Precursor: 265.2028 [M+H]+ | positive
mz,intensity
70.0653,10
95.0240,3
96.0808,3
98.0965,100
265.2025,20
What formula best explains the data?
C14H24N4O
Top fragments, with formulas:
98.0965 C6H12N+; 70.0653 C4H8N+
Rings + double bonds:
5
Propose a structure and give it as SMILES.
CC(C)CN(C(=O)c1cc[nH]n1)C1CCN(C)CC1
Which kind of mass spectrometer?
Bruker timsTOF Pro 2
Collision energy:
20/40/60 eV combined
CCS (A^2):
162.2
